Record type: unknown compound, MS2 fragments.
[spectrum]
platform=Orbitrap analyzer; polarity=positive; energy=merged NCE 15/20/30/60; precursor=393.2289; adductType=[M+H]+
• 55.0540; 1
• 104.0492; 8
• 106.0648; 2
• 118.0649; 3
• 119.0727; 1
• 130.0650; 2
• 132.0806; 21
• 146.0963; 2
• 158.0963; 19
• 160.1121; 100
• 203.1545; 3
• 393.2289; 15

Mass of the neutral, [M+H]+ basis: 393.2289 - 1.0073 = 392.2216 Da
Elemental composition C23H28N4O2 (+1.0 ppm, RDBE 12), picked from 30 formulas within 5 ppm.
My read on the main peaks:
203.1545 C13H19N2+, loss of C10H10N2O2
160.1121 C11H14N+, loss of C12H15N3O2
158.0963 C11H12N+, loss of C12H17N3O2
132.0806 C9H10N+, loss of C14H19N3O2
118.0649 C8H8N+, loss of C15H21N3O2
104.0492 C7H6N+, loss of C16H23N3O2
Conclusion: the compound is CCn1c(CN(C)C2CCCN(c3ccccc3)C2)nc2cc(C(=O)O)ccc21, formula C23H28N4O2.
